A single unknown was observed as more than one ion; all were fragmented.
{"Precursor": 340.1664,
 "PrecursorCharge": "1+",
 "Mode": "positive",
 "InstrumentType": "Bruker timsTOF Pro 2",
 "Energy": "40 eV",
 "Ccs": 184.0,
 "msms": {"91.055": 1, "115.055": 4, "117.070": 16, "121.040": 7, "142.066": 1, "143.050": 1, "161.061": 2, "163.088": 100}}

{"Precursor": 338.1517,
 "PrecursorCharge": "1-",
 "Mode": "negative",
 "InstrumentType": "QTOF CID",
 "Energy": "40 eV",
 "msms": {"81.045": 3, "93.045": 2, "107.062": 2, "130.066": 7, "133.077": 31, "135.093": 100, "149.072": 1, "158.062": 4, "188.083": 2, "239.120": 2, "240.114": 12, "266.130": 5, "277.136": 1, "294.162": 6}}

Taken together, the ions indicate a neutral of 339.1591 from 340.1664 as [M+H]+, 339.1590 from 338.1517 as [M-H]-.
{"formula": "C19H21N3O3", "fragments": "from the [M+H]+ precursor, 163.088 C9H11N2O+, 121.040 C6H5N2O+, 117.070 C9H9+, 115.055 C9H7+", "smiles": "CC1CCn2ncc(C(=O)N3CCc4c(cccc4C(=O)O)C3)c2C1", "name": "2-{5-methyl-4H,5H,6H,7H-pyrazolo[1,5-a]pyridine-3-carbonyl}-1,2,3,4-tetrahydroisoquinoline-5-carboxylic acid"}
